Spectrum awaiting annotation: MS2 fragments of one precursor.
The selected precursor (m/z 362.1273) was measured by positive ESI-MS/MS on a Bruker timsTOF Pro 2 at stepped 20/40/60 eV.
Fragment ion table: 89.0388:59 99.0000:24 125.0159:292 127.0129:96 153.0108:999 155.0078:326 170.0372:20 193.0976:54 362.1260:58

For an [M+H]+ ion, the uncharged species has mass 362.1273 - 1.0073 = 361.1200 Da.
Accurate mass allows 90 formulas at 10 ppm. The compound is C18H20ClN3O3 (+2.0 ppm, 10 rings plus double bonds).
Taking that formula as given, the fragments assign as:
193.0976 C10H13N2O2+, loss of C8H8ClNO
153.0108 C8H6ClO+, loss of C10H15N3O2
125.0159 C7H6Cl+, loss of C11H15N3O3; chlorobenzyl
89.0388 C7H5+, loss of C11H16ClN3O3
Assign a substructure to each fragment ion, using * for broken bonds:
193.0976 *C1(c2nc(C3CC3)no2)CCOCC1
153.0108 *C(=O)c1cccc(C)c1Cl
125.0159 *c1cccc(C)c1Cl
89.0388 *c1cccc(C)c1*
Confirmed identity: 2-chloro-N-[4-(3-cyclopropyl-1,2,4-oxadiazol-5-yl)oxan-4-yl]-3-methylbenzamide, C18H20ClN3O3, Cc1cccc(C(=O)NC2(c3nc(C4CC4)no3)CCOCC2)c1Cl
